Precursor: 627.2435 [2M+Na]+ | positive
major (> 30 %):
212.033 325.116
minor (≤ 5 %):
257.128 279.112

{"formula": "C16H18N2O4", "name": "3,3-dimethyl-2-[(2-phenyl-1,3-oxazol-4-yl)formamido]butanoic acid", "smiles": "CC(C)(C)C(NC(=O)c1coc(-c2ccccc2)n1)C(=O)O", "instrument": "Bruker timsTOF Pro 2", "collision_energy": "60 eV", "ccs": "253.8"}
